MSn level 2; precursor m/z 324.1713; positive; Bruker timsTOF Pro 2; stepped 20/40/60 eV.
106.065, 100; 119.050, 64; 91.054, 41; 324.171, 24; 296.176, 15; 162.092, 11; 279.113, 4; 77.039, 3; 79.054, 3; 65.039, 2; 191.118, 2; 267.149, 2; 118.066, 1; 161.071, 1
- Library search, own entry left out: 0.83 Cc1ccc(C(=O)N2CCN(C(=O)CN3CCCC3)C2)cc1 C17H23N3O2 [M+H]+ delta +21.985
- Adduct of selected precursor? [M+H]+
- Formula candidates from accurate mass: C19H21N3O2 (+2.0 ppm), C17H26NO3P (-3.1 ppm), C9H19F2N9O2 (+3.2 ppm); 28 CHNOPSFCl formulas within 10 ppm
- Which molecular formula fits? C19H21N3O2
- Peak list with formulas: 119.050 C8H7O+, 106.065 C7H8N+, 91.054 C7H7+
- Candidate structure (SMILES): CN(C)C(=O)c1cccc(CN2CC(=O)Nc3ccccc3C2)c1
